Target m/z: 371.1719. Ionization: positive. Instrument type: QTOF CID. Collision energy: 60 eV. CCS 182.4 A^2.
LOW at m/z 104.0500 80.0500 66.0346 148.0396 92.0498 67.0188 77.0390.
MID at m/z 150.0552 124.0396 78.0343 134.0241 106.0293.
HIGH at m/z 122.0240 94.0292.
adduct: [M+H]+
formula: C19H22N4O4
smiles: CCOc1ncccc1C(=O)N1CC2CC1C2c1ocnc1C(=O)N(C)C
name: 5-[2-(2-ethoxypyridine-3-carbonyl)-2-azabicyclo[2.1.1]hexan-5-yl]-N,N-dimethyl-1,3-oxazole-4-carboxamide
